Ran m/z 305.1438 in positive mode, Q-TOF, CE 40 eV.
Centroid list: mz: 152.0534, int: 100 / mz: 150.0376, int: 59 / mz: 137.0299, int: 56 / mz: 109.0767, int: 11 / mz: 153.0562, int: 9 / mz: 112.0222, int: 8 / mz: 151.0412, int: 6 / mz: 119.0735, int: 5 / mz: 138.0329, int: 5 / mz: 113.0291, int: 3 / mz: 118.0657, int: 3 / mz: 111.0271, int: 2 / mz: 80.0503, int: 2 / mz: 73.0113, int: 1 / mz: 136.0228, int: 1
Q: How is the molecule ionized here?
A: [M+H]+
Q: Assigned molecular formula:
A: C15H20N4OS
Q: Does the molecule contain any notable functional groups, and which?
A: amide; pyrazole; thiazole
Q: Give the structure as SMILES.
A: Cc1csc(C(NC(=O)Cc2cnn(C)c2C)C2CC2)n1
